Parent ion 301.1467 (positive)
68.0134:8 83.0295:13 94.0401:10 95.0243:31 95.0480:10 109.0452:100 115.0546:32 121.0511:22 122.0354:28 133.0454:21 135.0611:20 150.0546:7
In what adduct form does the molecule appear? [M+H]+. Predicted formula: C16H17FN4O. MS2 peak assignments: 122.0354 C5H4N3O+, 115.0546 C9H7+, 109.0452 C7H6F+. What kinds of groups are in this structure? amide; benzene ring; pyrimidine; aryl fluoride. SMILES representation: Nc1ncncc1C(=O)NCC1(c2ccc(F)cc2)CCC1. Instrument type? Bruker timsTOF Pro 2. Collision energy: 60 eV. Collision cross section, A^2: 172.9.
